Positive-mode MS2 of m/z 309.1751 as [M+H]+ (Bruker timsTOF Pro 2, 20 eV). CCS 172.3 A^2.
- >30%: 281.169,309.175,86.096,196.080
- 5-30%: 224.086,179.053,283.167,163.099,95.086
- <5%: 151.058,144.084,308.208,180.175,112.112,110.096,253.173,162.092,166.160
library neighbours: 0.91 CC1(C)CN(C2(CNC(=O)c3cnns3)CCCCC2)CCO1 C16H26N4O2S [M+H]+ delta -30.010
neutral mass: 308.1671
formula: C15H24N4OS
groups: amide; tertiary amine; piperidine
smiles: O=C(NCC1(N2CCCCC2)CCCCC1)c1cnns1
